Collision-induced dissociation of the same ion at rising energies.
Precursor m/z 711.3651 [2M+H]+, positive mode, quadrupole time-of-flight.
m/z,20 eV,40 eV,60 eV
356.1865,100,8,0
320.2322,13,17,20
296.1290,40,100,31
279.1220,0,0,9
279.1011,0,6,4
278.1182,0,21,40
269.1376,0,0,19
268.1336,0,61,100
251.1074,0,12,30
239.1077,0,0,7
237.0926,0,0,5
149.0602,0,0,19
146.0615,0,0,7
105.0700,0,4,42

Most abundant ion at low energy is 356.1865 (C21H26NO4+); at high energy it is 268.1336 (C17H18NO2+).
Q: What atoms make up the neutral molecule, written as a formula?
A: C21H25NO4
Q: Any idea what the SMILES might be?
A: CC(C)OCc1cccc(CNC(=O)Cc2ccc3c(c2)OCCO3)c1
Q: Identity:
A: 2-(2,3-dihydro-1,4-benzodioxin-6-yl)-N-({3-[(propan-2-yloxy)methyl]phenyl}methyl)acetamide
